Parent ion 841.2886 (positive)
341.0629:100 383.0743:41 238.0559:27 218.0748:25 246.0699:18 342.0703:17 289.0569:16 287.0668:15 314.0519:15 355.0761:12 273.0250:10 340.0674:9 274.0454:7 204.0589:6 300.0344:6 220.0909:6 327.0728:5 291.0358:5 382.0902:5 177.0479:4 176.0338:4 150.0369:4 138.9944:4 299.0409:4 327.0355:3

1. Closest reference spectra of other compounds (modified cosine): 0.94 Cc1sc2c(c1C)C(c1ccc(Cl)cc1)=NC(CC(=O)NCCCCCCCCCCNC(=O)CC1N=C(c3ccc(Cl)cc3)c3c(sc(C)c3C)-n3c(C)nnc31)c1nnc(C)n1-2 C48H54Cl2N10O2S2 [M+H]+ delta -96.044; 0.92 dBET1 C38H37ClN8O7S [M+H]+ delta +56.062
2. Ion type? [M+H]+
3. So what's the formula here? C42H45ClN8O7S
4. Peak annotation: 246.0699 C12H12N3OS+, 220.0909 C11H14N3S+, 218.0748 C11H12N3S+, 204.0589 C10H10N3S+
5. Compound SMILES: Cc1sc2c(c1C)C(c1ccc(Cl)cc1)=NC(CC(=O)NCCCCCCCCNC(=O)COc1cccc3c1C(=O)N(C1CCC(=O)NC1=O)C3=O)c1nnc(C)n1-2
6. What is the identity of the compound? dBET6
7. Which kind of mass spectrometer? Orbitrap ID-X
8. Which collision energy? NCE 20/30/45/60 merged
